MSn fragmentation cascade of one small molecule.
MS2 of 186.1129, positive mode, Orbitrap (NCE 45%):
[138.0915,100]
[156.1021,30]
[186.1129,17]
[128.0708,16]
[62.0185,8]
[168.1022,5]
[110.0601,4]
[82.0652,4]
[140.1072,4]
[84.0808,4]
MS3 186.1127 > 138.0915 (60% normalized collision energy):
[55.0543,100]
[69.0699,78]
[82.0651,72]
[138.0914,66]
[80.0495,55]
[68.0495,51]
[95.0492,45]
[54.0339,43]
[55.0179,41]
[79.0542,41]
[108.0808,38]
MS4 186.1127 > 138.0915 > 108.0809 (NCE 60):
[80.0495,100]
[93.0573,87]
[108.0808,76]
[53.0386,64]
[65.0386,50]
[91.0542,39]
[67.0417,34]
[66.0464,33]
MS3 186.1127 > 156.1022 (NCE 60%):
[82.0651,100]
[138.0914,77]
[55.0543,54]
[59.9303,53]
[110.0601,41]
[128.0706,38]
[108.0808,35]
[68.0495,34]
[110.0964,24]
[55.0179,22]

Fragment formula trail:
C9H16NO3+ -(CH4O2)-> C8H12NO+ -(CH2O)-> C7H10N+
C9H16NO3+ -(CH2O)-> C8H14NO2+
adduct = [M+H]+
formula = C9H15NO3
smiles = O=C1C2CCN(CC2)C1(CO)CO
name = prima-1
